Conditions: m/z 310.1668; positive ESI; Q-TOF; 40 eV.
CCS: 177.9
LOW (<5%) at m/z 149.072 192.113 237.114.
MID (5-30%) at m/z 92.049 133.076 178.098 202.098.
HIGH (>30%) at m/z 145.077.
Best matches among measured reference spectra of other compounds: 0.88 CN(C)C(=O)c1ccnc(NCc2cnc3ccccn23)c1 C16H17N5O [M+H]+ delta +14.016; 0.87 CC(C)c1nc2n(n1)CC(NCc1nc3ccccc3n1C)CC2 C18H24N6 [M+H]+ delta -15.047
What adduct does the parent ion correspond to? [M+H]+
Assigned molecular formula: C17H19N5O
Inferred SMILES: Cc1cccn2c(CNc3cc(C(=O)N(C)C)ccn3)cnc12
